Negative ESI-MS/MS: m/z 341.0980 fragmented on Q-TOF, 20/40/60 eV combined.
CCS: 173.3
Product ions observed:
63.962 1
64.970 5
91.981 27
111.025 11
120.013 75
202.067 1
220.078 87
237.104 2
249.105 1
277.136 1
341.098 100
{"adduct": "[M-H]-", "formula": "C15H19FN2O4S", "name": "2-[1-(5-fluoro-2-hydroxybenzoyl)piperidin-3-yl]-1lambda6,2-thiazolidine-1,1-dione", "smiles": "C1CC(N2CCCS2(=O)=O)CN(C(=O)c2cc(F)ccc2O)C1"}
